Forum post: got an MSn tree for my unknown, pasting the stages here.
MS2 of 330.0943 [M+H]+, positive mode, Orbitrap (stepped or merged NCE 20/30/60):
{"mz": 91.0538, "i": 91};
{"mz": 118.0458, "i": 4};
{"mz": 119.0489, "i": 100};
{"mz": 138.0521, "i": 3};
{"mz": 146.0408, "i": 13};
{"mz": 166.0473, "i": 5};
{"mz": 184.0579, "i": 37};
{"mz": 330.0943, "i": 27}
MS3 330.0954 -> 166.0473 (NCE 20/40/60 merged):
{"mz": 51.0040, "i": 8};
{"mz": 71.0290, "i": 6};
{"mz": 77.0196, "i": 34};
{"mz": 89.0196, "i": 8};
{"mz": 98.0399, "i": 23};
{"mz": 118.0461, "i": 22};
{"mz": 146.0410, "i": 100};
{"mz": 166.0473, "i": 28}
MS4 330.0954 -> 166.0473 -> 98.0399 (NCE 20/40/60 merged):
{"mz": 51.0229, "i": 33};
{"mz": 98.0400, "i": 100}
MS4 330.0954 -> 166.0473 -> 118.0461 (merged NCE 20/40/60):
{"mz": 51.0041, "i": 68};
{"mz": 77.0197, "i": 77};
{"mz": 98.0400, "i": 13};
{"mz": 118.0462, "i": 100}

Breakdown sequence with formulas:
C15H15F3NO4+ -(C9H8O3)-> C6H7F3NO+ -(CHFO)-> C5H6F2N+
Which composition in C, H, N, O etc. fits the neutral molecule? C15H14F3NO4
What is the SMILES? O=C(C1COc2ccccc21)N1CCC(C(=O)O)(C(F)(F)F)C1
Assigned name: 1-(2,3-dihydro-1-benzofuran-3-carbonyl)-3-(trifluoromethyl)pyrrolidine-3-carboxylic acid
